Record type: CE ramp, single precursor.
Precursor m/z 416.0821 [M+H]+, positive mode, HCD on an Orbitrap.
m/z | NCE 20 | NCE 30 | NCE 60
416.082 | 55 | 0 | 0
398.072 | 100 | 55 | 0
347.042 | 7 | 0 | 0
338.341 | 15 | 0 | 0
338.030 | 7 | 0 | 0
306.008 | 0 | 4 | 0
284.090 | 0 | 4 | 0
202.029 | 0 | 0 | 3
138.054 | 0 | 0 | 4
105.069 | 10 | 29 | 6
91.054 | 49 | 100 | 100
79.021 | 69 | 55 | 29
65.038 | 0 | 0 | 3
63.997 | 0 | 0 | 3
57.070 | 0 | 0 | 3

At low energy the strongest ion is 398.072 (C20H17ClN3O2S+), but at high energy 91.054 (C7H7+) outgrows it.
Fragments: 398.072 C20H17ClN3O2S+, 91.054 C7H7+
Formula: C20H18ClN3O3S
Smiles: COc1ccc(NC(=O)c2nc(SCc3ccccc3)ncc2Cl)c(OC)c1
